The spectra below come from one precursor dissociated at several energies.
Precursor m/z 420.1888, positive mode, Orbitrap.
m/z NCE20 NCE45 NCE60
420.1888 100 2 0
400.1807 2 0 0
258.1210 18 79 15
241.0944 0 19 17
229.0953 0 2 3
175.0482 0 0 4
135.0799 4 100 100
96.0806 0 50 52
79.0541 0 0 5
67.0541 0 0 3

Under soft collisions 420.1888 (C22H25F3N3O2+) leads; under hard collisions 135.0799 (C9H11O+) leads.
Q: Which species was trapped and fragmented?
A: [M+H]+
Q: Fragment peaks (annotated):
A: 258.1210 C12H15F3N3+; 241.0944 C12H12F3N2+; 135.0799 C9H11O+; 96.0806 C6H10N+
Q: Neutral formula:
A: C22H24F3N3O2
Q: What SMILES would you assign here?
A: O=C(Cc1ccc(OC)c(C)c1)N1CCC2CN(c3ccc(C(F)(F)F)cn3)CC21
